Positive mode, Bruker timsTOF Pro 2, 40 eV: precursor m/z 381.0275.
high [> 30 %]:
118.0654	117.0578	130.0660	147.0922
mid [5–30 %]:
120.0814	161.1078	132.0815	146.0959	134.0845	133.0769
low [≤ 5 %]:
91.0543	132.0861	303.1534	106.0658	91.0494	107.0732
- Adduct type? [M+H]+
- Which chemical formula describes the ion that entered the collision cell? C16H18BrN2O2S+
- Propose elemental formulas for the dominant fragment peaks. 147.0922 C9H11N2+, 130.0660 C9H8N+, 120.0814 C8H10N+, 118.0654 C8H8N+, 117.0578 C8H7N+
- m/z 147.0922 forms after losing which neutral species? C7H7BrO2S
- Hallmark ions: 91.0543 = benzyl/tropylium
- Which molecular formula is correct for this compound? C16H17BrN2O2S
- Total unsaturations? 9
- Functional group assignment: tertiary amine; aniline nitrogen; sulfonamide; benzene ring; aryl bromide
- Inferred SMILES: CN1CCN(S(=O)(=O)c2cccc(Br)c2)c2ccccc2C1
